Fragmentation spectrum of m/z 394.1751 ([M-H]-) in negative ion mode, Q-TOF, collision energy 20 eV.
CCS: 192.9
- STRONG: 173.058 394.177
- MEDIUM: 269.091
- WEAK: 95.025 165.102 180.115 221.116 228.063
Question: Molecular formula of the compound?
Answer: C20H24F3N3O2
Question: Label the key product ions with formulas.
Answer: 269.091 C13H12F3N2O-, 173.058 C9H8F3-
Question: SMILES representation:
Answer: CC(Cc1nc(CC(=O)NC2CCCCC2)no1)c1cccc(C(F)(F)F)c1
